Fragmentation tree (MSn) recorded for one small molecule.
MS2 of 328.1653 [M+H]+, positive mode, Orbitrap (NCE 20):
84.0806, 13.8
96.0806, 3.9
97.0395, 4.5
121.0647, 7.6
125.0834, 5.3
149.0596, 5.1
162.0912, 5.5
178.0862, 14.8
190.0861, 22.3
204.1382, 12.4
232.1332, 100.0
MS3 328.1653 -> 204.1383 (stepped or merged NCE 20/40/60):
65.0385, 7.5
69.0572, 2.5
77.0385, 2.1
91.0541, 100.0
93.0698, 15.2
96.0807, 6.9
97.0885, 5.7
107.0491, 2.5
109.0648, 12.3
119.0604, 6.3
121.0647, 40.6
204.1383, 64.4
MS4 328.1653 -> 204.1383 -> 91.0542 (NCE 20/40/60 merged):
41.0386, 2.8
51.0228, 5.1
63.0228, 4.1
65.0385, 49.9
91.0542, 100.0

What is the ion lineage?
C18H22N3O3+ -(C5H4N2O2)-> C13H18NO+ -(C6H11NO)-> C7H7+
Suggest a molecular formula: C18H21N3O3
Structural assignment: Cc1ccccc1OCC(=O)N1CCC(Oc2cccnn2)CC1
